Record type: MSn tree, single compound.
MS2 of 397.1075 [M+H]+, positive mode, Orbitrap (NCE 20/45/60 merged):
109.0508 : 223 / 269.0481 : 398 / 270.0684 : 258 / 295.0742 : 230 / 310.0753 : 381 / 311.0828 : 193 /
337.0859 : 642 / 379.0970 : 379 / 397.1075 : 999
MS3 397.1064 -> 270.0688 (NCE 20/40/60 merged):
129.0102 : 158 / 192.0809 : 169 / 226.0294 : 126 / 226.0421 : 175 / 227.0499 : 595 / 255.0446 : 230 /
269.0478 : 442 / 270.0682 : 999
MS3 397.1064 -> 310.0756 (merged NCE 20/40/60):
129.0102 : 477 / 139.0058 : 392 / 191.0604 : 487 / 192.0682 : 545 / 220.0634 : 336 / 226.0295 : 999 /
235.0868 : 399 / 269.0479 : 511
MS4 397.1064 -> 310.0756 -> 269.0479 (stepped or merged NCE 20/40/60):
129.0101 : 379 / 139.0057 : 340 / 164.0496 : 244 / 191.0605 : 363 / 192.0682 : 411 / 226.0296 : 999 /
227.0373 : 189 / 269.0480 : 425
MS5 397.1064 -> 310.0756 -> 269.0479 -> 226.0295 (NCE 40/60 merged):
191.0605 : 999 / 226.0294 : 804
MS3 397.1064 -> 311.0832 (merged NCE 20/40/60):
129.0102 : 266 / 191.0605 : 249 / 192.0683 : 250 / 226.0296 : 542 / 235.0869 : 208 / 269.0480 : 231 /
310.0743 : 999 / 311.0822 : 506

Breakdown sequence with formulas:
C20H18ClN4O3+ -(C4H5N3O2)-> C16H13ClNO+
C20H18ClN4O3+ -(C3H5NO2)-> C17H13ClN3O+ -(C2H3N)-> C15H10ClN2O+ -(C2H3O)-> C13H7ClN2+
Which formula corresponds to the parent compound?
C20H17ClN4O3
Can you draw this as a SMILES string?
COc1ccc2c(c1)C(c1ccc(Cl)cc1)=NC(CC(=O)O)c1nnc(C)n1-2
Structure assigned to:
I-BET762 carboxylic acid
